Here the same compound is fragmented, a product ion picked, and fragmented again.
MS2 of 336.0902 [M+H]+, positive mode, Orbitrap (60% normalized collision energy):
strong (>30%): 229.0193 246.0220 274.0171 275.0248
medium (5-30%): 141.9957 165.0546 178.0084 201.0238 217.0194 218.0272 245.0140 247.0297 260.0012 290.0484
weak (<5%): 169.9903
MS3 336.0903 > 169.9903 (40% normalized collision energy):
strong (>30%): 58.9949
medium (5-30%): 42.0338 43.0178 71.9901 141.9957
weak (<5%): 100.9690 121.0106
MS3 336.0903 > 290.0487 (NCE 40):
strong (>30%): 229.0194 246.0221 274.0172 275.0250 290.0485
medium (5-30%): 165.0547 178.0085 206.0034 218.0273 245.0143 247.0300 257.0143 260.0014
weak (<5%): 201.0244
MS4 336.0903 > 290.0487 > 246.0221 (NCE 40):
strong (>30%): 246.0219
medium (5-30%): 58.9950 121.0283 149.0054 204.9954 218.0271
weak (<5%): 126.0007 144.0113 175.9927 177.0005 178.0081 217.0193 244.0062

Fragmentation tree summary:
C16H18NO5S+ -(C10H14O2)-> C6H4NO3S+
C16H18NO5S+ -(C2H6O)-> C14H12NO4S+ -(C2H4O)-> C12H8NO3S+
1. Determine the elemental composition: C16H17NO5S
2. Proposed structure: CCOC(=O)c1nc(C)sc1C(=O)c1ccc(OC)c(OC)c1
